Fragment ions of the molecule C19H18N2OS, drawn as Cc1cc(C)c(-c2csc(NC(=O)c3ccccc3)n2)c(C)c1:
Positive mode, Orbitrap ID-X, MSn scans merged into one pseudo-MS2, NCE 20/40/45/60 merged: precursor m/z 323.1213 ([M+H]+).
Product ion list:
51.023 [51%], 53.039 [6%], 77.039 [22%] "C6H5+", 95.049 [61%], 105.033 [100%] "C7H5O+", 129.070 [2%], 144.093 [2%], 305.111 [2%] "C19H17N2S+", 323.121 [47%] "C19H19N2OS+"
